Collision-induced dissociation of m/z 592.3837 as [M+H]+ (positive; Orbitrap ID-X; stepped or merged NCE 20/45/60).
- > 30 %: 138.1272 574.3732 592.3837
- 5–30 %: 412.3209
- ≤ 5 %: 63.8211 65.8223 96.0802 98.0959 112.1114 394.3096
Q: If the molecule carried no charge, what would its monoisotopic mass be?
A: 591.3771
Q: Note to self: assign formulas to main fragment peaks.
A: 574.3732 C33H52NO7+, 412.3209 C27H42NO2+, 138.1272 C9H16N+
Q: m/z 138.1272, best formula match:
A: C9H16N+
Q: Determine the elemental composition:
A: C33H53NO8
Q: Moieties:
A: ketone; alcohol; tertiary amine; glycoside; piperidine
Q: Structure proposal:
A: C1CC(OC2OC(CO)C(O)C(O)C2O)CC2C(=O)CC3C4CCC5C(CN6CC(C)CCC6C5(C)O)C4CC3C12C
Q: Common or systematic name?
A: Imperialine 3-beta-D-glucoside
Q: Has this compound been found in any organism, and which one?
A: Fritillaria eduardii
